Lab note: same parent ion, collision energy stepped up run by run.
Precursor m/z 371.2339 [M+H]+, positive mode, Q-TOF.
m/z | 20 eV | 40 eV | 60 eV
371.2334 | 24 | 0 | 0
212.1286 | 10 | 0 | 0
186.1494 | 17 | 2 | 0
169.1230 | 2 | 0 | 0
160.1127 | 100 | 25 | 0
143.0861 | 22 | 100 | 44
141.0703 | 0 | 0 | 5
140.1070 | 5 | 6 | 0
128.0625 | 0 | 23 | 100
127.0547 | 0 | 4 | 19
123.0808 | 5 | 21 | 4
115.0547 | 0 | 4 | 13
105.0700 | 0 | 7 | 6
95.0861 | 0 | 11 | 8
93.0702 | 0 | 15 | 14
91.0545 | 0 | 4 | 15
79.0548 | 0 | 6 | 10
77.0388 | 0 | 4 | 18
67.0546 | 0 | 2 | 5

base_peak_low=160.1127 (C11H14N+); base_peak_high=128.0625 (C10H8+)
Annotated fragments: 186.1494 C10H20NO2+; 160.1127 C11H14N+; 143.0861 C11H11+; 128.0625 C10H8+; 127.0547 C10H7+; 123.0808 C8H11O+; 115.0547 C9H7+; 95.0861 C7H11+
What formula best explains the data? C22H30N2O3
Please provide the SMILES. CCOC1CC(NC(=O)NC2C3CCc4ccccc4C32)C12CCOCC2
